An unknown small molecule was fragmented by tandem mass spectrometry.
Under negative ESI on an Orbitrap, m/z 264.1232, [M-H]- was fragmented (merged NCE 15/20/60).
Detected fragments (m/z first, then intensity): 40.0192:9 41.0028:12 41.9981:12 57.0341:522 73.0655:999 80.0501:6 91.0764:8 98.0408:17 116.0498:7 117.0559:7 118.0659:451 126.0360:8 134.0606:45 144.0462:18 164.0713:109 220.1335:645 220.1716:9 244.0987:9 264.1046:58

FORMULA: C14H19NO4
SMILES: CN(C(=O)OC(C)(C)C)C(C(=O)O)c1ccccc1
NAME: boc-d-n-me-phg-oh
